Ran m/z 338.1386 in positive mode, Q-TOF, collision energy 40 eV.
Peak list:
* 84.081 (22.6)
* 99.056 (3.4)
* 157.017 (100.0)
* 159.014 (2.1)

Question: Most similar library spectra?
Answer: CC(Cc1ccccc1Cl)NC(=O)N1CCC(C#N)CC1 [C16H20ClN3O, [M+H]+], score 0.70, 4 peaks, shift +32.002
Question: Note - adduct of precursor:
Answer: [M+H]+
Question: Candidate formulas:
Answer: C18H21F2NOS (+0.4 ppm), C15H20ClN5O2 (+2.3 ppm), C16H23N3OS2 (+9.1 ppm); 56 CHNOPSFCl formulas within 10 ppm
Question: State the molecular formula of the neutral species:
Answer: C15H20ClN5O2
Question: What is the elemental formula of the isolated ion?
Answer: C15H21ClN5O2+
Question: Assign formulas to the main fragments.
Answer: 157.017 C6H6ClN2O+; 99.056 C4H7N2O+; 84.081 C5H10N+
Question: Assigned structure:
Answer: CCc1n[nH]c(C(=O)NC2CCCC2Oc2cnn(C)c2)c1Cl
Question: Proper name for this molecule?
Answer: 4-chloro-3-ethyl-N-[(1S,2R)-2-[(1-methyl-1H-pyrazol-4-yl)oxy]cyclopentyl]-1H-pyrazole-5-carboxamide
